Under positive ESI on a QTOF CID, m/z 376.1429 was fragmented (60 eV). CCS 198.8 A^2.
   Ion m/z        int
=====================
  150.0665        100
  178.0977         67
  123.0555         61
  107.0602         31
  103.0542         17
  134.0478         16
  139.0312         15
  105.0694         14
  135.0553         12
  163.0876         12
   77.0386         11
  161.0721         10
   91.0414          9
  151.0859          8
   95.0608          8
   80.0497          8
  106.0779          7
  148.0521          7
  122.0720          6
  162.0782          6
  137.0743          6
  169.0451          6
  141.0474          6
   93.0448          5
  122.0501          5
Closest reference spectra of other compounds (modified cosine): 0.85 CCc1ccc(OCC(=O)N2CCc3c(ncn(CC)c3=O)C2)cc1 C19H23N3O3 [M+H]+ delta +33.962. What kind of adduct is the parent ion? [M+H]+. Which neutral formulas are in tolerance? C19H22ClN3O3 (+1.7 ppm), C12H19ClFN9O2 (+5.9 ppm), C13H20F2N7O2P (-7.4 ppm), C17H21ClF3N3O (+8.3 ppm), C9H17F4N9O3 (-9.1 ppm); 98 CHNOPSFCl formulas within 10 ppm. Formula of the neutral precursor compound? C19H22ClN3O3. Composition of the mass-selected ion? C19H23ClN3O3+. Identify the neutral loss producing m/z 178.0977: C10H11ClO2. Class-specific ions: 77.0386 = phenyl. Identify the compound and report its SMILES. c1(OCC(=O)N2CCc3c(ncn(CC)c3=O)C2)cc(C)c(Cl)c(C)c1.
